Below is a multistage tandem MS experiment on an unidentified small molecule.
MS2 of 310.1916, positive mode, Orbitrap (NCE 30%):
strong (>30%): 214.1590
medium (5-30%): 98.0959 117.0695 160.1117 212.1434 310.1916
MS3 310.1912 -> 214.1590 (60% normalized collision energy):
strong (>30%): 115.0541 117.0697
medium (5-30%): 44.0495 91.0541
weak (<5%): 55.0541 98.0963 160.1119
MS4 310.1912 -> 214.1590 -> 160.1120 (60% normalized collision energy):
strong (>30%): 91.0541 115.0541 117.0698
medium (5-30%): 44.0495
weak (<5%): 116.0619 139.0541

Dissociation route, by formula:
C19H24N3O+ -(C4H4N2O)-> C15H20N+ -(C4H6)-> C11H14N+
Q: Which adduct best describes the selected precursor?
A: [M+H]+
Q: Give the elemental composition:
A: C19H23N3O
Q: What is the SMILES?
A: c1cnc(OCC2CCCN(C3Cc4ccccc4C3)C2)nc1
